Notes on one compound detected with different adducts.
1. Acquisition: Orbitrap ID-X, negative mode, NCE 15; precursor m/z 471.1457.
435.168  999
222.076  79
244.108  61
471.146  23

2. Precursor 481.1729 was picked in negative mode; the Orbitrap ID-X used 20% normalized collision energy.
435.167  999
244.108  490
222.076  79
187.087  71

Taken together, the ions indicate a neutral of 436.1763 from 471.1457 as [M+Cl]-; 436.1747 from 481.1729 as [M+HCOO]-.
{"formula": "C23H24N4O5", "fragments": "from the [M+HCOO]- precursor, 435.167 C23H23N4O5-, 244.108 C13H14N3O2-", "smiles": "CCOC(=O)c1cccc(NC(=O)Cn2c(=O)c(CCC(=O)NC)nc3ccccc32)c1", "name": "ETHYL 3-(2-{3-[2-(METHYLCARBAMOYL)ETHYL]-2-OXO-1,2-DIHYDROQUINOXALIN-1-YL}ACETAMIDO)BENZOATE"}
